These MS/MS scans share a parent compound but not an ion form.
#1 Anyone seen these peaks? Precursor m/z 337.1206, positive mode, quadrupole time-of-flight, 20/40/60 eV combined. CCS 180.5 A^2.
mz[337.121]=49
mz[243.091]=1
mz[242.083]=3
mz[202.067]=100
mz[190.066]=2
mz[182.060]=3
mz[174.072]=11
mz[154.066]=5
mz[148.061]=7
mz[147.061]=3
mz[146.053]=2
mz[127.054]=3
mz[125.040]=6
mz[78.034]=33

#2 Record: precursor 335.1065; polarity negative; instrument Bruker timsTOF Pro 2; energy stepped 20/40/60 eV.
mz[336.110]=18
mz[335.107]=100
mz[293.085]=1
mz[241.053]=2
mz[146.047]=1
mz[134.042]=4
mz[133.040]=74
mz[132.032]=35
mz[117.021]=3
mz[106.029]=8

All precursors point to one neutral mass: 336.1133 from 337.1206 as [M+H]+; 336.1138 from 335.1065 as [M-H]-.
Formula	C17H13FN6O
Fragments	from the [M+H]+ precursor, 202.067 C12H9FNO+, 174.072 C11H9FN+, 148.061 C6H6N5+, 125.040 C7H6FO+, 78.034 C5H4N+
Name	N-{[3-fluoro-4-(pyridin-3-yloxy)phenyl]methyl}-7H-purin-6-amine
Smiles	O(c1cccnc1)c1ccc(CNc2ncnc3nc[nH]c23)cc1F
